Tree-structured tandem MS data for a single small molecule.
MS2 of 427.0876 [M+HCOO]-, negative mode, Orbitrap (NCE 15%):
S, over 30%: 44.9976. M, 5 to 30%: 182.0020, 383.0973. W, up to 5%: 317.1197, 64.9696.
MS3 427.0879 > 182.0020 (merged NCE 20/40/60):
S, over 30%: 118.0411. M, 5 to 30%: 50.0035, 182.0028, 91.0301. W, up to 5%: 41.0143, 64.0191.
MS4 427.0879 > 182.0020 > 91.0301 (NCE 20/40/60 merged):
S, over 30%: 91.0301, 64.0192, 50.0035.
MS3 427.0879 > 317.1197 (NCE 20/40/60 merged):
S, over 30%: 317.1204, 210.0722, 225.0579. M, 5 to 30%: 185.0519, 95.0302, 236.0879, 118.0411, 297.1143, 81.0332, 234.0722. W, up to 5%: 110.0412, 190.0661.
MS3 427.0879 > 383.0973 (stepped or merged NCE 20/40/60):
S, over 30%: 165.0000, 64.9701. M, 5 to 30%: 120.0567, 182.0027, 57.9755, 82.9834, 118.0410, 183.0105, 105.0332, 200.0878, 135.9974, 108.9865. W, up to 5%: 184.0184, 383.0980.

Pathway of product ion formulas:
C20H16FN4O4S- -(CO2)-> C19H16FN4O2S-
State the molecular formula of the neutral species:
C19H15FN4O2S
Assigned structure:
O=S(=O)(c1ccc2nncn2c1)N(Cc1ccccc1)c1cccc(F)c1
Q: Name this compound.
N-BENZYL-N-(3-FLUOROPHENYL)-[1,2,4]TRIAZOLO[4,3-A]PYRIDINE-6-SULFONAMIDE
